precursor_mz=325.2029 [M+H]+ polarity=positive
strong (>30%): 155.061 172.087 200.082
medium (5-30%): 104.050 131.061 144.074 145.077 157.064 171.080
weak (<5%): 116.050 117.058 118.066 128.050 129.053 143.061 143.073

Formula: C19H24N4O
Fragments: 200.082 C11H10N3O+, 172.087 C10H10N3+, 157.064 C11H9O+, 155.061 C10H7N2+, 145.077 C9H9N2+
Smiles: Cn1cc(Nc2cccc(C(=O)N(C3CCCC3)C3CC3)c2)cn1
Instrument: Bruker timsTOF Pro 2
Collision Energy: 40 eV
Ccs: 180.2
